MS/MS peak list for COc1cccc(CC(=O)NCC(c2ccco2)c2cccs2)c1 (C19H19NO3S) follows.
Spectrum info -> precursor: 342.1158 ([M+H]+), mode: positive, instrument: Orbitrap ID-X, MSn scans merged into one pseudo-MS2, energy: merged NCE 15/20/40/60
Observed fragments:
**Abundant, above 30% of base peak** 91.0541 [C7H7+]; 109.0105 [C6H5S+]; 121.0646 [C8H9O+]; 166.0863 [C9H12NO2+]; 177.0369 [C10H9OS+]
**Less abundant, 5-30%** 65.0385 [C5H5+]; 78.0463 [C6H6+]; 110.0600 [C6H8NO+]; 115.0541; 126.0371 [C6H8NS+]; 134.0184 [C8H6S+]; 149.0596 [C9H9O2+]
